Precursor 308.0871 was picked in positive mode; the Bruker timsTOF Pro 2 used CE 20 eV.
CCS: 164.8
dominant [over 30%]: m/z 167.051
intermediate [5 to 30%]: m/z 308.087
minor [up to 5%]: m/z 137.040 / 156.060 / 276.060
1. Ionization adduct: [M+H]+
2. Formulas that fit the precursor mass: C14H14FN3O2S (+2.4 ppm), C12H16F2NO4P (+4.3 ppm), C6H19ClFN7S2 (-5.8 ppm), C7H14F4N5O2P (-7.5 ppm); 51 CHNOPSFCl formulas within 10 ppm
3. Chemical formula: C14H14FN3O2S
4. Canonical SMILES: COC(=O)c1cc(F)ccc1CSc1nncn1C1CC1
